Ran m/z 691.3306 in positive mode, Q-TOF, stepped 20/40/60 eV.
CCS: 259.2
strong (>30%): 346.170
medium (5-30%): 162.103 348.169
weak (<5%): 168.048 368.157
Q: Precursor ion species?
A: [2M+H]+
Q: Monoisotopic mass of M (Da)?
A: 345.1623
Q: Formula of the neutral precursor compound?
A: C17H23N5OS
Q: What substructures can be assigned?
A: amide, thiazole
Q: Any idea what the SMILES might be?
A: CC(C)(C)c1nc(C(=O)NCc2nnc(C3CC3)n2C2CC2)cs1
